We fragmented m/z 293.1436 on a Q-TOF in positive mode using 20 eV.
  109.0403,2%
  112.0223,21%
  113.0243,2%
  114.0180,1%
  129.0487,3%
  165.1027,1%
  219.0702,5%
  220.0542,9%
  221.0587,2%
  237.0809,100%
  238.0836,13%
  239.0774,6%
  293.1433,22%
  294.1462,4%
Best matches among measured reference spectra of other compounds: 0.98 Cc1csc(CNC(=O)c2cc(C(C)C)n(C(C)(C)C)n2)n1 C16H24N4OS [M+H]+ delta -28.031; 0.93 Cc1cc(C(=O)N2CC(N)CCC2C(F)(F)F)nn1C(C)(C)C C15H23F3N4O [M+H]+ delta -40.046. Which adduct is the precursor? [M+H]+. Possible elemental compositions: C14H26ClO2P (+1.5 ppm), C14H20N4OS (+1.9 ppm), C13H25ClN2OS (-4.4 ppm), C16H21ClN2O (+7.1 ppm); 24 CHNOPSFCl formulas within 10 ppm. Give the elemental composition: C14H20N4OS. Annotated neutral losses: C4H8 (butene) to 237.0809. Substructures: amide, pyrazole, thiazole. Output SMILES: Cc1csc(CNC(=O)c2cc(C)n(C(C)(C)C)n2)n1. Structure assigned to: 1-tert-butyl-5-methyl-N-[(4-methyl-1,3-thiazol-2-yl)methyl]-1H-pyrazole-3-carboxamide.
